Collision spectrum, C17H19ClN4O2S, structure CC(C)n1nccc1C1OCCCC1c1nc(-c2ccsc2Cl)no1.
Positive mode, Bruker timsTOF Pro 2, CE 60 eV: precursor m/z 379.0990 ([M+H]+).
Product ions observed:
m=77.039 i=0.18 | m=79.055 i=0.28 | m=80.050 i=0.42 (C5H6N+) | m=81.045 i=1.00 (C4H5N2+) | m=92.050 i=0.08 (C6H6N+) | m=93.058 i=0.08 (C6H7N+) | m=95.024 i=0.26 (C4H3N2O+) | m=95.061 i=0.29 (C5H7N2+) | m=105.045 i=0.31 (C6H5N2+) | m=106.029 i=0.08 (C6H4NO+) | m=106.066 i=0.78 (C7H8N+) | m=107.061 i=0.71 (C6H7N2+) | m=116.050 i=0.12 (C8H6N+) | m=117.051 i=0.12 | m=118.053 i=0.25 (C7H6N2+) | m=119.060 i=0.21 (C7H7N2+) | m=132.068 i=0.18 (C8H8N2+) | m=133.040 i=0.14 (C7H5N2O+) | m=133.076 i=0.85 (C8H9N2+) | m=156.963 i=0.28 (C5H2ClN2S+)
Collision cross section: 184.8
